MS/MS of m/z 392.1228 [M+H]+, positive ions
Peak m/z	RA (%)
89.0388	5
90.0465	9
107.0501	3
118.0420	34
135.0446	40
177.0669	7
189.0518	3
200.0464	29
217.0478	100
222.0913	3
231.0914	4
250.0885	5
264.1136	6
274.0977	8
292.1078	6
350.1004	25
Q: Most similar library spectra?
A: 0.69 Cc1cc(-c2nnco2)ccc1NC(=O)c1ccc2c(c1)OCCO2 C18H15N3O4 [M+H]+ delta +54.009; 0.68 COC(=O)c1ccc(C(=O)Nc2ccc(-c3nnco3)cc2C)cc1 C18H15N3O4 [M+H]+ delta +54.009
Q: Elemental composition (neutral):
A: C19H16F3N3O3
Q: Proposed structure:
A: Cc1cc(-c2nnco2)ccc1NC(=O)c1ccc(COCC(F)(F)F)cc1
Q: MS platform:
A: Bruker timsTOF Pro 2
Q: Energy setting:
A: 40 eV
Q: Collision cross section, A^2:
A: 201.5
